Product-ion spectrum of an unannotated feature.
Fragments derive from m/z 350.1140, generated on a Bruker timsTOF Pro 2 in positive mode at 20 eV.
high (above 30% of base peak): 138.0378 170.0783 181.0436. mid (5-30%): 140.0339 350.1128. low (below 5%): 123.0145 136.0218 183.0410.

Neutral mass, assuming [M+H]+: 350.1140 - 1.0073 = 349.1067 Da.
Mass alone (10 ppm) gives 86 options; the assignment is C17H17F2N3OS, error +2.0 ppm, RDBE 10.
Main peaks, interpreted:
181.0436 C8H9N2OS+, loss of C9H9F2N
170.0783 C9H10F2N+, loss of C8H8N2OS
138.0378 C7H8NS+, loss of C10H10F2N2O
136.0218 C7H6NS+, loss of C10H12F2N2O
Substructures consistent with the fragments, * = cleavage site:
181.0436 *C(=O)NC(c1nccs1)C1CC1
170.0783 *N1CCc2c(F)ccc(F)c2C1
138.0378 *C(c1nccs1)C1CC1
136.0218 *C(c1nccs1)C1CC1
What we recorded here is N-[cyclopropyl(1,3-thiazol-2-yl)methyl]-5,8-difluoro-1,2,3,4-tetrahydroisoquinoline-2-carboxamide, with formula C17H17F2N3OS and SMILES O=C(NC(c1nccs1)C1CC1)N1CCc2c(F)ccc(F)c2C1.
